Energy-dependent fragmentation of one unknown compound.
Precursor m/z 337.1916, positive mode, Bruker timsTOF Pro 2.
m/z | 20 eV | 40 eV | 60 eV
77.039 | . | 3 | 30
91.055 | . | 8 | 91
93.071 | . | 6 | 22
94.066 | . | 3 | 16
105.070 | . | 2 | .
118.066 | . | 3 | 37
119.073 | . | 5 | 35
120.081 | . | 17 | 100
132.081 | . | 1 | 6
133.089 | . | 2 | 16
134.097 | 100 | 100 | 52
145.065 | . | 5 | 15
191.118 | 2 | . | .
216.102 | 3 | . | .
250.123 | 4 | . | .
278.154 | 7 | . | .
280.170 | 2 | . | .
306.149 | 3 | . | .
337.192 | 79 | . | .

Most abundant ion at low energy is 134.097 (C9H12N+); at high energy it is 120.081 (C8H10N+).
adduct	[M+H]+
formula	C21H24N2O2
smiles	CC(C(=O)N(C)Cc1cccc(N(C)C)c1)c1cc2ccccc2o1
